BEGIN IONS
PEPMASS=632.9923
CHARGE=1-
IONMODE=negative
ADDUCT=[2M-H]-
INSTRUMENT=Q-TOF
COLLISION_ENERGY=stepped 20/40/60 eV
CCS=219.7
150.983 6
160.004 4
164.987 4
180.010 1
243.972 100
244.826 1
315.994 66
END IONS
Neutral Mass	317.0003
Precursor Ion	C18H19F6N2O8S4-
Fragments	150.983 C5H2F3S-
Formula	C9H10F3NO4S2
Rdbe	4
Groups	carboxylic acid; sulfonamide; thiophene; trifluoromethyl
Smiles	CN(CCC(=O)O)S(=O)(=O)c1ccc(C(F)(F)F)s1
